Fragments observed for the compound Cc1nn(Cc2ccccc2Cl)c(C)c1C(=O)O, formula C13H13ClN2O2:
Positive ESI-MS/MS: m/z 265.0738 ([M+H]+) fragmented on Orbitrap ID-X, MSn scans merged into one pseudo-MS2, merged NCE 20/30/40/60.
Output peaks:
265.0735	12
125.0152	100
98.9995	14
90.0463	12
89.0385	28
72.9839	8
65.0385	4
63.0228	11
62.0150	3
